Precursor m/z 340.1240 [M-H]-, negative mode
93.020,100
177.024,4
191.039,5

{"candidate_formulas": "C17H19N5OS (+0.7 ppm), C8H19F4N5O5 (-2.8 ppm), C14H17F6N3 (-4.1 ppm), C16H23NO5S (+4.6 ppm); 54 CHNOPSFCl formulas within 10 ppm", "formula": "C17H19N5OS", "fragments": "177.024 C7H5N4S-", "smiles": "CCN(Cc1cccc(C)c1)C(=O)c1sc(-c2nnc[nH]2)nc1C", "instrument": "Bruker timsTOF Pro 2", "collision_energy": "60 eV", "ccs": "189.1"}
